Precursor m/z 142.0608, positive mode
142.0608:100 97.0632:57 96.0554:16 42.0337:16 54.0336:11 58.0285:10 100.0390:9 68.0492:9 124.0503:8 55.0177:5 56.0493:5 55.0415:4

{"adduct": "[M+H]+", "neutral_mass": "141.0538", "formula": "C5H7N3O2", "fragments": "124.0503 C5H6N3O+; 97.0632 C4H7N3+; 96.0554 C4H6N3+", "smiles": "n1cc(CC(=O)O)n(C)n1", "name": "2-(1-methyl-1H-1,2,3-triazol-5-yl)acetic acid", "instrument": "Orbitrap ID-X", "collision_energy": "merged NCE 20/45/60"}
